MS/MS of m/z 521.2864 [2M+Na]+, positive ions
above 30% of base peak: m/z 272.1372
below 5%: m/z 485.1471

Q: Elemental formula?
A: C13H19N3O2
Q: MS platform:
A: Bruker timsTOF Pro 2
Q: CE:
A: 20 eV
Q: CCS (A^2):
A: 220.1
